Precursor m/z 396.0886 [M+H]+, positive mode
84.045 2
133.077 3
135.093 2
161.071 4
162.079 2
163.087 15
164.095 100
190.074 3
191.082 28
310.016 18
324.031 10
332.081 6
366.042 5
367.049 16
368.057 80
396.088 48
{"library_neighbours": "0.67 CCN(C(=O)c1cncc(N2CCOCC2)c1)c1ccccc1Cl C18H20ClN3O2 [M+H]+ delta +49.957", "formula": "C18H19Cl2N3O3", "fragments": "368.057 C16H16Cl2N3O3+; 310.016 C13H10Cl2N3O2+; 191.082 C10H11N2O2+", "smiles": "CCOc1c(Cl)cc(NC(=O)c2cncc(N3CCOCC3)c2)cc1Cl", "instrument": "Bruker timsTOF Pro 2", "collision_energy": "40 eV", "ccs": "191.7"}
